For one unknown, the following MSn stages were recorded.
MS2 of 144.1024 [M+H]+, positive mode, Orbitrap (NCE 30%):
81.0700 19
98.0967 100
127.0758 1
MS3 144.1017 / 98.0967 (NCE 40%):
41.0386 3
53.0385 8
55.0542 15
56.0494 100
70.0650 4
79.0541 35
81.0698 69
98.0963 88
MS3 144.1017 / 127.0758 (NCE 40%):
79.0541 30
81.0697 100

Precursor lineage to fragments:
C7H14NO2+, minus CH2O2 gives C6H12N+
C7H14NO2+, minus H3N gives C7H11O2+
FORMULA: C7H13NO2
SMILES: NC1(C(=O)O)CCCCC1
